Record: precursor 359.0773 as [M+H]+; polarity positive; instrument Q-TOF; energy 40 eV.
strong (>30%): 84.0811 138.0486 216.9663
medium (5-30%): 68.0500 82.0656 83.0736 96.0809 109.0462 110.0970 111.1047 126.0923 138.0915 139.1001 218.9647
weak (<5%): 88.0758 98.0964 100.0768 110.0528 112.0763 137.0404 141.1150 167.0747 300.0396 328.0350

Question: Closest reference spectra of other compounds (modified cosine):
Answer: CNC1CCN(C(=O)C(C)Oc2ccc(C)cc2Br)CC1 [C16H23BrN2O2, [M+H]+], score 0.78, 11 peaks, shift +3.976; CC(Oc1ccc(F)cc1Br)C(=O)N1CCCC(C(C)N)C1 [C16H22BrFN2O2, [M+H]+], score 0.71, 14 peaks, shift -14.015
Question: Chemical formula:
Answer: C15H20BrFN2O2
Question: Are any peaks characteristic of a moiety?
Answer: 84.0811 = tetrahydropyridinium (piperidine type)
Question: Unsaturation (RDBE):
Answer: 6
Question: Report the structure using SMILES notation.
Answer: CNC1CCCN(C(=O)C(C)Oc2ccc(F)cc2Br)C1
